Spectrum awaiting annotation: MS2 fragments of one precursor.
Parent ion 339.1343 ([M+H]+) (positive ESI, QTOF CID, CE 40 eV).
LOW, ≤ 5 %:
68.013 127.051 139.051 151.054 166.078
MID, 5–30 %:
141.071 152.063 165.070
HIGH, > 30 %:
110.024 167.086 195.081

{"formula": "C19H18N2O4", "groups": "carboxylic acid; amide; benzene ring", "smiles": "Cc1ocnc1C(=O)NCC(Cc1ccc2ccccc2c1)C(=O)O", "name": "3-[(5-methyl-1,3-oxazol-4-yl)formamido]-2-[(naphthalen-2-yl)methyl]propanoic acid"}
